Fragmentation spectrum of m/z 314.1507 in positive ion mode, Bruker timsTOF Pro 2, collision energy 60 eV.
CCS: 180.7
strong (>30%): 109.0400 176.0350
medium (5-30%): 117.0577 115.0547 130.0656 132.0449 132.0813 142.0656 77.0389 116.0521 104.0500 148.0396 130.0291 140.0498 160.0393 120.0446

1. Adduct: [M+H]+
2. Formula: C17H19N3O3
3. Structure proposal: CCOC(=O)c1ccc2c(c1)CCCN2C(=O)c1ccnn1C
